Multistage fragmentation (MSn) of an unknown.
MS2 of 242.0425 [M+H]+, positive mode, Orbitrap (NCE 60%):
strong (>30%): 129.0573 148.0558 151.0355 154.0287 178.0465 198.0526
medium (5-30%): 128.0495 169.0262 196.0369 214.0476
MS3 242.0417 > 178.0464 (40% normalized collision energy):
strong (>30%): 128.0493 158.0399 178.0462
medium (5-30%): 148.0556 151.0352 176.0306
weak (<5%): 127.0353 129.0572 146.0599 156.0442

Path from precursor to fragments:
C11H7F3NO2+ -(CHFO2)-> C10H6F2N+
Elemental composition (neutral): C11H6F3NO2. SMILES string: O=C(O)c1cnc2ccccc2c1C(F)(F)F.
